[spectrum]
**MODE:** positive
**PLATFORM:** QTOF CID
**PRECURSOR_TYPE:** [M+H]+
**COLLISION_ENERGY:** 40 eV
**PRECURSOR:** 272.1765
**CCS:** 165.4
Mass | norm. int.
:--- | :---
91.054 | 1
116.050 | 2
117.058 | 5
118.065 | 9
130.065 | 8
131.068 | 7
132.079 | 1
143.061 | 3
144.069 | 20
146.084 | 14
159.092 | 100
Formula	C16H21N3O
Smiles	CN(CC(=O)N1CCCCC1)c1cccc2cc[nH]c12
